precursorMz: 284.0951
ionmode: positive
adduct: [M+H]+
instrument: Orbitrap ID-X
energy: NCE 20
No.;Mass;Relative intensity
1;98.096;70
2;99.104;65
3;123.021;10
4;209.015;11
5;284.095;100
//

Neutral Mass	283.0878
Formula	C13H17NO4S
Fragments	99.104 C6H13N+; 98.096 C6H12N+
Smiles	CC1CCN(S(=O)(=O)c2ccc(C(=O)O)cc2)CC1
